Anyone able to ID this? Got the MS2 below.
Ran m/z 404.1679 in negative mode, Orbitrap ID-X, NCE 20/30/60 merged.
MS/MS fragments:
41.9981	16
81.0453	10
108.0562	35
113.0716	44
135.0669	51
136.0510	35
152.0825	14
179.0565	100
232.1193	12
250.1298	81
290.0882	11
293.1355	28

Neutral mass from [M-H]-: 404.1679 + 1.0073 = 405.1752 Da.
Got 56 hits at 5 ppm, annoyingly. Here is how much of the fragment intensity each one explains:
C15H25F2N7O2S -1.7 ppm, 100%
C17H26ClF2N5O2 +2.1 ppm, 100%
C17H23N7O5 -2.2 ppm, 100%
C16H26F2N5O3P +2.6 ppm, 100%
Tie-break: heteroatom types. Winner C17H23N7O5 (-2.2 ppm, RDBE 10); runner-up C15H25F2N7O2S needs more element kinds.
Diagnostic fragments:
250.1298 C11H16N5O2-, loss of C6H6N2O3
179.0565 C7H7N4O2-, loss of C10H15N3O3
136.0510 C6H6N3O-, loss of C11H16N4O4
113.0716 C5H9N2O-, loss of C12H13N5O4
108.0562 C5H6N3-, loss of C12H16N4O5
Substructure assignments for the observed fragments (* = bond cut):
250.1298 *NC(Cc1cnc[nH]1)C(=O)N1CCCC1C(N)=O
113.0716 *N1CCCC1C(N)=O
108.0562 *NC(*)Cc1cnc[nH]1
Identification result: Taltirelin (C17H23N7O5) with SMILES CN1C(=O)CC(C(=O)NC(Cc2cnc[nH]2)C(=O)N2CCCC2C(N)=O)NC1=O.
Assigned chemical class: Organic acids and derivatives > Carboxylic acids and derivatives > Amino acids, peptides, and analogues
